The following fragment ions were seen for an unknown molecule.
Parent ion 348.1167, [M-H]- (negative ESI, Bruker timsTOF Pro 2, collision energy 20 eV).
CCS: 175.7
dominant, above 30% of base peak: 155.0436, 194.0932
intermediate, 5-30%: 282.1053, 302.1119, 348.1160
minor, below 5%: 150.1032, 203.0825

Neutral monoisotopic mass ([M-H]-): 348.1167 + 1.0073 = 349.1240 Da
Elemental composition C17H17F2N3O3 (+0.5 ppm, RDBE 10), picked from 78 formulas within 10 ppm.
Proposed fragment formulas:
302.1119 C16H14F2N3O-, loss of formic acid (or H2O + CO) (CH2O2)
282.1053 C16H13FN3O-, loss of CH3FO2
203.0825 C11H11N2O2-, loss of C6H5F2NO
194.0932 C9H12N3O2-, loss of C8H4F2O
150.1032 C8H12N3-, loss of C9H4F2O3
Hit: 5-{1-[2-(2,3-difluorophenyl)acetyl]piperidin-2-yl}-1H-pyrazole-4-carboxylic acid, C17H17F2N3O3, O=C(O)c1cn[nH]c1C1CCCCN1C(=O)Cc1cccc(F)c1F
